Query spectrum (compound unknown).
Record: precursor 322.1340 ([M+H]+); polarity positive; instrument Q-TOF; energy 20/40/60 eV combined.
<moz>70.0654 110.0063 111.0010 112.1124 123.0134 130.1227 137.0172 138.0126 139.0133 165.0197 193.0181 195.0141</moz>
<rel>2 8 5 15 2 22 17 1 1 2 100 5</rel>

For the [M+H]+ case the neutral comes to 322.1340 - 1.0073 = 321.1267 Da.
Exam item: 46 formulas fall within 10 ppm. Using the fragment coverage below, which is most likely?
C14H19N5O2S +2.4 ppm, 95%
C13H21ClFN3O3 +3.7 ppm, 80%
C12H21FN3O4P +4.2 ppm, 80%
The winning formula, C14H19N5O2S, shows a +2.4 ppm deviation and RDBE 8.
Breaking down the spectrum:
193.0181 C7H5N4OS+, loss of C7H15NO
130.1227 C7H16NO+, loss of C7H4N4OS
112.1124 C7H14N+, loss of C7H6N4O2S
Explained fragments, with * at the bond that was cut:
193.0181 *C(=O)Nc1c[nH]nc1-c1nccs1
130.1227 *N1CCC(O)(CC)CC1
112.1124 *N1CCC(*)(CC)CC1
Final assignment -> 4-ethyl-4-hydroxy-N-[3-(1,3-thiazol-2-yl)-1H-pyrazol-4-yl]piperidine-1-carboxamide, C14H19N5O2S, C1CN(C(=O)Nc2c[nH]nc2-c2nccs2)CCC1(O)CC
